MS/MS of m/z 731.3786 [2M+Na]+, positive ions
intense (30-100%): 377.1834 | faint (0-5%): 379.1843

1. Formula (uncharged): C21H26N2O3
2. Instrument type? Bruker timsTOF Pro 2
3. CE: 20 eV
4. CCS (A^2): 269.7
